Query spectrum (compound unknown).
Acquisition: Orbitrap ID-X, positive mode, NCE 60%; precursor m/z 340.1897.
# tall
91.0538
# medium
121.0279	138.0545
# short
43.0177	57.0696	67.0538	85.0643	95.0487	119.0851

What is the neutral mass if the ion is [M+H]+? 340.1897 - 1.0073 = 339.1824 Da.
Considering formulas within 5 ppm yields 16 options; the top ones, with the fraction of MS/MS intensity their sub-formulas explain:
C15H26N5O2P 0.0 ppm, 100%
C16H26ClN5O -0.5 ppm, 100%
C14H22FN7O2 +1.5 ppm, 100%
C21H25NO3 -3.0 ppm, 100%
C17H21N7O +4.9 ppm, 83%
Fragment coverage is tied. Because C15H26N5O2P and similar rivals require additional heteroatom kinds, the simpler C21H25NO3 is chosen (-3.0 ppm; RDBE 10).
With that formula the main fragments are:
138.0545 C7H8NO2+, loss of C14H18O
121.0279 C7H5O2+, loss of C14H21NO
95.0487 C6H7O+, loss of C15H19NO2
91.0538 C7H7+, loss of C14H19NO3; benzyl/tropylium
85.0643 C5H9O+, loss of C16H17NO2
67.0538 C5H7+, loss of C16H19NO3
43.0177 C2H3O+, loss of C19H23NO2
Each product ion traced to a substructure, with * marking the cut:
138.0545 *NC(=O)c1ccc(O*)cc1
121.0279 *Oc1ccc(C(*)=O)cc1
95.0487 *Oc1ccc(*)cc1
91.0538 *C(*)c1ccccc1
Result: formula C21H25NO3, SMILES CCC(NC(=O)c1ccc(OCC2CCCO2)cc1)c1ccccc1
Stereo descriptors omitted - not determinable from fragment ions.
